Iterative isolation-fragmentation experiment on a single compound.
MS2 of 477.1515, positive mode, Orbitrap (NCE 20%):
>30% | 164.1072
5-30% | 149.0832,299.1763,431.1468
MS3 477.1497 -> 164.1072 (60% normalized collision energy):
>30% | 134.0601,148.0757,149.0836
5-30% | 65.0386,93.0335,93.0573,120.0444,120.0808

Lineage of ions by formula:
C22H25N2O10+ -(C12H11NO9)-> C10H14NO+
Anyone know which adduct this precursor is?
[M+H]+
What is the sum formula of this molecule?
C22H24N2O10
What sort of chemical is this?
Tetracarboxylic acids and derivatives
SMILES:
O=C(O)CN(CC(=O)O)c1ccccc1OCCOc1ccccc1N(CC(=O)O)CC(=O)O
Molecule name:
BAPTA
